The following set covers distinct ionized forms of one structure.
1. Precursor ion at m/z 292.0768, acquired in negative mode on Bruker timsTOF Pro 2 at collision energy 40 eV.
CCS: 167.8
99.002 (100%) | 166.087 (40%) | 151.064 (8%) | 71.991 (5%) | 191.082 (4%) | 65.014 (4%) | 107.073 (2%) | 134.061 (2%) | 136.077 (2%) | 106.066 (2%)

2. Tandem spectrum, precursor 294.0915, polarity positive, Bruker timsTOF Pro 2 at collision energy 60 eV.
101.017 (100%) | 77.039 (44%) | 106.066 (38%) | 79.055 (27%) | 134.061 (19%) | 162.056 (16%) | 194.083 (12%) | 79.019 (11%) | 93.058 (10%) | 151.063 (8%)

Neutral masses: 293.0841 from 292.0768 as [M-H]-, 293.0842 from 294.0915 as [M+H]+.
Formula: C13H15N3O3S
Fragments: from the [M+H]+ precursor, 194.083 C10H12NO3+; 162.056 C9H8NO2+; 134.061 C8H8NO+; 106.066 C7H8N+; 101.017 C3H5N2S+
Smiles: CCc1[nH]c(C(=O)Nc2nccs2)c(C)c1C(=O)OC
Name: methyl 2-ethyl-4-methyl-5-[(1,3-thiazol-2-yl)carbamoyl]-1H-pyrrole-3-carboxylate
